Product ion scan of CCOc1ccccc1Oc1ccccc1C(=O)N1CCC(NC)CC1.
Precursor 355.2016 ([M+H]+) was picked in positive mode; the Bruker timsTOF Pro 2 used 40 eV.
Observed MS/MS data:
mz: 213.0552; 241.0865; 185.0605; 212.0475
int: 100; 54; 9; 8
ann: C13H9O3+; C15H13O3+; C12H9O2+; -
